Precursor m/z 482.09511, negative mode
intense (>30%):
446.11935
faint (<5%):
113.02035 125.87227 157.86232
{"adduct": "[M+Cl]-", "formula": "C21H22FN3O5S", "fragments": "446.11935 C21H21FN3O5S-", "smiles": "Cc1ccc(NC(=O)C2CCCN2S(=O)(=O)c2cc3c(cc2C)NC(=O)CO3)cc1F", "instrument": "Orbitrap ID-X", "collision_energy": "NCE 20%"}
